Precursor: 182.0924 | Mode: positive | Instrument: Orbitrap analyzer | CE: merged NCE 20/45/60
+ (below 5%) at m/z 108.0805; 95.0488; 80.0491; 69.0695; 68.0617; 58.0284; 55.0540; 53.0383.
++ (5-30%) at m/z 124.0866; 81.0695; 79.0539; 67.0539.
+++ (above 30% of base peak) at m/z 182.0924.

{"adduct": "[M+H]+", "formula": "C8H11N3O2", "smiles": "O=C(O)Cn1nnc2c1CCCC2"}
